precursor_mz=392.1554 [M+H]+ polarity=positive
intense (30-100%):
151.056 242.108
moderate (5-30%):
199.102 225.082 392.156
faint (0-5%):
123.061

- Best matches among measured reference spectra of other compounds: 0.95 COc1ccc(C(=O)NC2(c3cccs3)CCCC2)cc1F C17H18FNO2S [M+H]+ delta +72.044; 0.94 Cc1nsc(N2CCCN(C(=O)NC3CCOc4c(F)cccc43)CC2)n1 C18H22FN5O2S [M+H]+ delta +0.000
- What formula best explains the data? C18H22FN5O2S
- Identify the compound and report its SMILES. CCc1nsc(N2CCN(C(=O)NC3CCOc4c(F)cccc43)CC2)n1
- Instrument: Bruker timsTOF Pro 2
- Which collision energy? 20 eV
- CCS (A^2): 186.9
